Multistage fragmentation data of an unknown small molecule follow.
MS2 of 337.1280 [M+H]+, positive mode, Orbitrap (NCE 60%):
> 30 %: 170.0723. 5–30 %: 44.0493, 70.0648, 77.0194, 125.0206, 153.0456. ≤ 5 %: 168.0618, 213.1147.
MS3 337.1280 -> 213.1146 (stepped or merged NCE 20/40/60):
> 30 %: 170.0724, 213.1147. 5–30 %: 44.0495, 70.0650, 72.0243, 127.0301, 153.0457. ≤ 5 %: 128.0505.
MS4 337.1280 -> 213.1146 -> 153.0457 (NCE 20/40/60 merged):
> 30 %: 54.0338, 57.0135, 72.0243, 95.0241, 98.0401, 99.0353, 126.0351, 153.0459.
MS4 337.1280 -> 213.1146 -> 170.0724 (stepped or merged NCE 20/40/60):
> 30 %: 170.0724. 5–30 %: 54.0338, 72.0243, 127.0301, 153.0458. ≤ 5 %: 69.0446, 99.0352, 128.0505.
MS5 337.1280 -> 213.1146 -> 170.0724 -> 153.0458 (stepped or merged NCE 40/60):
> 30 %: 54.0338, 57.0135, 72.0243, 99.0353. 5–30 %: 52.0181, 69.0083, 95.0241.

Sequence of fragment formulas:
C13H17F4N4O2+ -(C4H3F3O)-> C9H14FN4O+ -(C2H8N2)-> C7H6FN2O+
C13H17F4N4O2+ -(C4H3F3O)-> C9H14FN4O+ -(C2H5N)-> C7H9FN3O+ -(H3N)-> C7H6FN2O+
Question: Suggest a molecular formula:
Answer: C13H16F4N4O2
Question: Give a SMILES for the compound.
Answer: C1CN(C(=O)CCC(F)(F)F)CCN1c1nc(C)c(F)c(=O)[nH]1
